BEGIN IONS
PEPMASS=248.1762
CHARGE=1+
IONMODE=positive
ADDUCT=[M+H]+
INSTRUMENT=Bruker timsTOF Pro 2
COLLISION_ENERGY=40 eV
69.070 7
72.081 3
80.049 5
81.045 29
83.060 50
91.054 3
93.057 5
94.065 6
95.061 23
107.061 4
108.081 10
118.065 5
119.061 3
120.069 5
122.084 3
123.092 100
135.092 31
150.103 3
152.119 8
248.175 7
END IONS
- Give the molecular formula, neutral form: C14H21N3O
- Structure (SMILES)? CC(C(=O)N1Cc2cn[nH]c2C(C)(C)C1)C1CC1
